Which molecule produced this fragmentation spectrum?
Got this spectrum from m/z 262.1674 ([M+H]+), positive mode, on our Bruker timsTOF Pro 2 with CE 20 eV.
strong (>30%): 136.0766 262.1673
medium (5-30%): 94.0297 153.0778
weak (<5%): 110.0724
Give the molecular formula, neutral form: C13H19N5O
Best-matching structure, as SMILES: Cc1nnc(CNC(=O)c2cccn2C(C)C)n1C
